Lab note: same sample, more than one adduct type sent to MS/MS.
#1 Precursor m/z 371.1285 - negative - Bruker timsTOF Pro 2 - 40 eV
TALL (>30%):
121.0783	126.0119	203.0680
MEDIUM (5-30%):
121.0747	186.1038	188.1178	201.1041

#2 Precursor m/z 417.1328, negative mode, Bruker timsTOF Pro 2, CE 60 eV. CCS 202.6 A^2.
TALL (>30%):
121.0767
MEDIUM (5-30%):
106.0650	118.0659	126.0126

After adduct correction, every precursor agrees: 372.1358 from 371.1285 as [M-H]-, 372.1346 from 417.1328 as [M+HCOO]-.
formula: C19H21ClN4O2
fragments: from the [M-H]- precursor, 201.1041 C12H13N2O-; 188.1178 C11H14N3-; 186.1038 C11H12N3-; 126.0119 C6H5ClN-
smiles: Cc1ccc(NC(=O)NC2CCCN(c3ccccc3Cl)C2=O)c(C)n1
